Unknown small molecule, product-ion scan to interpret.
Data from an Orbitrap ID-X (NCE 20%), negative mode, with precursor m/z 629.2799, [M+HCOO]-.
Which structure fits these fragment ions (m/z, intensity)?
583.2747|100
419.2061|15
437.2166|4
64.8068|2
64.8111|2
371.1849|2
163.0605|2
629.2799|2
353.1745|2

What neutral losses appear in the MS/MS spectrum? CH2O2 (formic acid from the adduct) to 583.2747
What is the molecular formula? C29H44O12
Annotated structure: C1(OC2OC(C)C(O)C(O)C2O)CC(O)C2(CO)C3C(O)CC4(C)C(C5=CC(=O)OC5)CCC4(O)C3CCC2(O)C1
Proposed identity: ouabain
Anyone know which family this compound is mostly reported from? Apocynaceae
